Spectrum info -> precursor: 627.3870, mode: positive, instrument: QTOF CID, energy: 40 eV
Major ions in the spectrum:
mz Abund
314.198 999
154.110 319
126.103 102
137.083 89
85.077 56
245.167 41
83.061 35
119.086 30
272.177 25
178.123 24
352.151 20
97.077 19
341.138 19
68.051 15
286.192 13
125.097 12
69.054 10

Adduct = [2M+H]+
Formula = C17H23N5O
Fragments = 314.198 C17H24N5O+, 245.167 C15H21N2O+, 154.110 C6H12N5+, 137.083 C6H9N4+, 85.077 C4H9N2+
Groups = amide; secondary amine; benzene ring; pyrrolidine
Smiles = Cc1ccc(CCC(=O)NC2CNCC2n2ccnn2)c(C)c1
